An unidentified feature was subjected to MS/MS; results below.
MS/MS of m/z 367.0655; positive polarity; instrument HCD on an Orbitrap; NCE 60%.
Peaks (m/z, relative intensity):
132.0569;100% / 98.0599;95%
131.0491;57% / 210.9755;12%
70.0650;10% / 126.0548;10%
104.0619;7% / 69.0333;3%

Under [M+H]+, neutral M equals 367.0655 - 1.0073 = 366.0582 Da.
Allowing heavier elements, C16H19BrN2O3 fits at +0.9 ppm (RDBE 8).
Candidate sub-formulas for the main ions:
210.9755 C9H8BrO+, loss of C7H12N2O2
132.0569 C9H8O+, loss of C7H12BrN2O2
131.0491 C9H7O+, loss of C7H13BrN2O2
126.0548 C6H8NO2+, loss of C10H12BrNO
104.0619 C8H8+, loss of C8H12BrN2O3
98.0599 C5H8NO+, loss of C11H12BrNO2
70.0650 C4H8N+, loss of C12H12BrNO3; pyrrolinium (proline/pyrrolidine immonium)
Fragment-to-structure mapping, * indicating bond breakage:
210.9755 *C1CCOc2ccc(Br)cc21
132.0569 *c1ccc2c(c1)C(*)CCO2
131.0491 *c1ccc2c(c1)C(*)CCO2
126.0548 *C(=O)CN1CCCC1=O
The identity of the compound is CN(C(=O)CN1CCCC1=O)C1CCOc2ccc(Br)cc21, formula C16H19BrN2O3.
